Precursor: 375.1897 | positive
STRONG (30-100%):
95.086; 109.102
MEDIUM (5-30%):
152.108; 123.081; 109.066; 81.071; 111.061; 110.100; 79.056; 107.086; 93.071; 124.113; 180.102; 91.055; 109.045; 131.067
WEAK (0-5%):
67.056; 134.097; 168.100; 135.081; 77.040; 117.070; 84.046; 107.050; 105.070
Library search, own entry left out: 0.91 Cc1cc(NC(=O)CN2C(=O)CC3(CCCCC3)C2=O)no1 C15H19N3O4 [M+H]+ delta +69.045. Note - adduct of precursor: [M+H]+. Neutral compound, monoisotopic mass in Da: 374.1817. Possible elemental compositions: C10H28Cl2N10O (-0.1 ppm), C19H29F2O3P (+0.5 ppm), C18H25F3N2O3 (+1.9 ppm), C23H25F3O (-8.9 ppm), C16H27FN4O3S (+9.7 ppm); 75 CHNOPSFCl formulas within 10 ppm. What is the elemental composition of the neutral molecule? C18H25F3N2O3. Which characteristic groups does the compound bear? amide, imide, trifluoromethyl. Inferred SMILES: O=C(CN1C(=O)CC2(CCCCC2)C1=O)NC1CCCC(C(F)(F)F)C1. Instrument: Bruker timsTOF Pro 2. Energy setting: 60 eV. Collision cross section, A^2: 190.4.
